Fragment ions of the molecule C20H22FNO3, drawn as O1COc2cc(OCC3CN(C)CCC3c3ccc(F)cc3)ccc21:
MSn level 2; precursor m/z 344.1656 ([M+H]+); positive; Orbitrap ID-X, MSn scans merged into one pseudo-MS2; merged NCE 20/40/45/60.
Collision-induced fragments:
- Large [over 30%]: 84.080 [C5H10N+]; 344.165 [C20H23FNO3+]
- Medium [5 to 30%]: 44.049 [C2H6N+]; 53.002; 58.065 [C3H8N+]; 70.065 [C4H8N+]; 109.045 [C7H6F+]; 151.039 [C8H7O3+]; 192.118 [C12H15FN+]; 206.134 [C13H17FN+]
- Small [up to 5%]: 83.029; 135.060 [C9H8F+]
